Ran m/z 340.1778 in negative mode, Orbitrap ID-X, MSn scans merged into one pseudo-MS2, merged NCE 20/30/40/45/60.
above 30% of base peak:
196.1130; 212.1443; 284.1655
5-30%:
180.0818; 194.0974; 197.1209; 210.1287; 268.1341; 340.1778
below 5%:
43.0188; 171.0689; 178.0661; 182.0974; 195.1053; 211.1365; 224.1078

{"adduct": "[M-H]-", "formula": "C18H23N5O2", "smiles": "n1nnn2c1NC(C)=C(C(=O)OCC)C2c1ccc(C(C)(C)C)cc1"}
